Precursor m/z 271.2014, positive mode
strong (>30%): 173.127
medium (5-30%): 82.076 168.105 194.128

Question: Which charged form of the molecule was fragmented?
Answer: [M+H]+
Question: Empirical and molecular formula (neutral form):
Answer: C14H26N2O3
Question: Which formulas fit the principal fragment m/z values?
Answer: 173.127 C8H17N2O2+, 82.076 C6H10+
Question: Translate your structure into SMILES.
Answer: COCCC(=O)N1CCN(C(=O)C(C)C(C)C)CC1
Question: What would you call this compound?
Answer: 1-[4-(3-methoxypropanoyl)piperazin-1-yl]-2,3-dimethylbutan-1-one
Question: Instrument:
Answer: Bruker timsTOF Pro 2
Question: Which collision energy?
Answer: 20 eV
Question: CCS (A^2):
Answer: 163.0
